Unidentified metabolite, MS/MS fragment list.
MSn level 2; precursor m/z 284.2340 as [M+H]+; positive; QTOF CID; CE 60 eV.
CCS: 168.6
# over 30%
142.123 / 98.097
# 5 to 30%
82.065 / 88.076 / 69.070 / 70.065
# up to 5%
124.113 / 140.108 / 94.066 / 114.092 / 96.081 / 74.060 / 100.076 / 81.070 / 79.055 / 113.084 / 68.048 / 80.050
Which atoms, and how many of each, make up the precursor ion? C15H30N3O2+. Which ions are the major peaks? 142.123 C8H16NO+; 98.097 C6H12N+; 88.076 C4H10NO+; 82.065 C5H8N+; 69.070 C5H9+. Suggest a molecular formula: C15H29N3O2. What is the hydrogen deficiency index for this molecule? 3. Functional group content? amide; alcohol; tertiary amine; piperidine. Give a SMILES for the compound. C(O)CN1CCC(CN(C)CC(=O)NCC2CC2)CC1. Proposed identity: N-(cyclopropylmethyl)-2-({[1-(2-hydroxyethyl)piperidin-4-yl]methyl}(methyl)amino)acetamide.
